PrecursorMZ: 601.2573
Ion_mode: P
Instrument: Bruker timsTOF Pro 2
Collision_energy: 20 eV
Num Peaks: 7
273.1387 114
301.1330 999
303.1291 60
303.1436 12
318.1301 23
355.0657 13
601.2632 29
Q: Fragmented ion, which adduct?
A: [2M+H]+
Q: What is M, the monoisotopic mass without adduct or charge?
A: 300.1256
Q: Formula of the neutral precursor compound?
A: C12H20N4O3S
